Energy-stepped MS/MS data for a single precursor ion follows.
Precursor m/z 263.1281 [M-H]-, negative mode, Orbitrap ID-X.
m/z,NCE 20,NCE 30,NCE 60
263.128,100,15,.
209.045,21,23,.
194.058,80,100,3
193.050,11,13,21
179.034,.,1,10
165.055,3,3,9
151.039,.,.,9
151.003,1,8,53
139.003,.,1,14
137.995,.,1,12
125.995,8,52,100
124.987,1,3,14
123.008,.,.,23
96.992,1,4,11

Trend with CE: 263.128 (C15H19O4-) dominant early, 125.995 (C5H2O4-) dominant late.
formula: C15H20O4
name: hulupinic acid
smiles: CC(C)=CCC1(CC=C(C)C)C(=O)C(O)=C(O)C1=O
main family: Cannabaceae
